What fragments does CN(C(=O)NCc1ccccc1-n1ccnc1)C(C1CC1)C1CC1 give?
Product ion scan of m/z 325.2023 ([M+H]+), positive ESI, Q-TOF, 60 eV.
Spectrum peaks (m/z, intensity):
M/Z = 67.0546 77.0394 79.0550 80.0627 89.0387 91.0548 93.0708 95.0864 96.0807 103.0551 116.0504 117.0578 129.0586 130.0664 131.0615 155.0612 156.0693 157.0770 169.0768 200.0824
Abundance = 12 53 18 18 3 37 46 45 4 31 11 6 4 100 3 14 66 96 3 22
Collision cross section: 181.9
